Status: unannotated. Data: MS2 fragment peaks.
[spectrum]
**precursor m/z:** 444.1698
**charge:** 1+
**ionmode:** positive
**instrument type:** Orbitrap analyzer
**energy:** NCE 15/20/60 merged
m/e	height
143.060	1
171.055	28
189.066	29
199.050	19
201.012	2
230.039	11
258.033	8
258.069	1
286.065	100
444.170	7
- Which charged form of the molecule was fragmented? [M+H]+
- exact_mass_neutral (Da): 443.1627
- Formula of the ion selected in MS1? C21H26N5O4S+
- Which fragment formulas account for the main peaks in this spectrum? 286.065 C14H12N3O2S+; 258.033 C12H8N3O2S+; 230.039 C11H8N3OS+
- Label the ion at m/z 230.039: C11H8N3OS+
- The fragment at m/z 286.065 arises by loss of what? C7H14N2O2
- Chemical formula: C21H25N5O4S
- Rings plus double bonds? 12
- Substructures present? amide; carbamate; thioether; benzene ring; indole; piperazine; pyrimidine
- What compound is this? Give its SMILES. CCOC(=O)N1CCN(C(=O)CSc2nc3c([nH]c4ccccc43)c(=O)n2CC)CC1
